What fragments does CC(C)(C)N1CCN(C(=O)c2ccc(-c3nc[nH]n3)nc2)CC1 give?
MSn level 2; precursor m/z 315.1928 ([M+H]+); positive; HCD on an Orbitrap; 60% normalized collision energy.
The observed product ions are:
173.0467|100.0 / 145.0515|59.7 / 163.0622|56.6 / 57.0700|28.0 / 118.0404|12.7 / 175.0624|8.0 / 117.0452|6.1 / 85.0762|2.5 / 41.0387|2.3
